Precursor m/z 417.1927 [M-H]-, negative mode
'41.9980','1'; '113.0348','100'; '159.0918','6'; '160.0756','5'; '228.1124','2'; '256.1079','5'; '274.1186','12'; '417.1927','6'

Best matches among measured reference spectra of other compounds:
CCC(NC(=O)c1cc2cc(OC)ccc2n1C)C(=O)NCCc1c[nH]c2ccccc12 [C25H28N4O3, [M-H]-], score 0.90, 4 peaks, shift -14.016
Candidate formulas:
C24H26N4O3 (-1.2 ppm), C13H28F2N6O7 (+2.9 ppm), C17H31FN6OS2 (+3.6 ppm); 60 CHNOPSFCl formulas within 5 ppm
What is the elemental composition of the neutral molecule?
C24H26N4O3
Product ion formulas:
274.1186 C14H16N3O3-, 256.1079 C14H14N3O2-, 160.0756 C10H10NO-, 159.0918 C10H11N2-, 113.0348 C4H5N2O2-
List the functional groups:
amide; methoxy; benzene ring; indole
Translate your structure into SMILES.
COc1ccc2c(c1)cc(C(=O)NC(C)C(=O)NCCc1c[nH]c3ccccc13)n2C
Instrument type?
Orbitrap ID-X
CE:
NCE 30%
